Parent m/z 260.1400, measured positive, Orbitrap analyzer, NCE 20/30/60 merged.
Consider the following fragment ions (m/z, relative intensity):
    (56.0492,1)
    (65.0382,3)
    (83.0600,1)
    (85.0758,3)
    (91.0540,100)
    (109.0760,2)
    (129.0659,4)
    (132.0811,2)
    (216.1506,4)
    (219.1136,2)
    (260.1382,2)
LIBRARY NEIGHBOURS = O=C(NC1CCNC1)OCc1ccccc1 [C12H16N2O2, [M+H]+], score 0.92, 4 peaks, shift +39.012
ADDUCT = [M+H]+
CANDIDATE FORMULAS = C7H17N9S (-0.2 ppm), C6H19ClFN7O (+1.4 ppm), C11H18FN3O3 (-1.9 ppm), C14H17N3O2 (+2.5 ppm), C13H22ClNO2 (-4.6 ppm); 8 CHNOPSFCl formulas within 5 ppm
FORMULA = C14H17N3O2
DIAGNOSTIC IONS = 91.0540 = benzyl/tropylium
GROUPS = secondary amine; nitrile; carbamate; benzene ring; piperazine
SMILES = N#CCC1CN(C(=O)OCc2ccccc2)CCN1
